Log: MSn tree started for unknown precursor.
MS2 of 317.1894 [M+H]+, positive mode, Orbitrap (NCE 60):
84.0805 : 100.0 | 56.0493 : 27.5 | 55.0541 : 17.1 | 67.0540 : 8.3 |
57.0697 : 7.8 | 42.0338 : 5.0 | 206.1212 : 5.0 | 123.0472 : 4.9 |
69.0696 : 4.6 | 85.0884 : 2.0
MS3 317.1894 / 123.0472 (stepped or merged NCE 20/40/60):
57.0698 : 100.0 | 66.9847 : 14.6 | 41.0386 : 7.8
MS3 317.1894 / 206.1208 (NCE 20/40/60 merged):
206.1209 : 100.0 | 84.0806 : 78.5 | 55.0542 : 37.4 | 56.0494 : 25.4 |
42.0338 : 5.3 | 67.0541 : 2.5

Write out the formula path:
C15H29N2O3S+, minus C11H18N2O gives C4H11O2S+
C15H29N2O3S+, minus C6H9NO gives C9H20NO2S+
Which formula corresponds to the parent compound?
C15H28N2O3S
Tentative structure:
CC(C)CS(=O)(=O)C1CCN(C(=O)NC2CCCC2)CC1
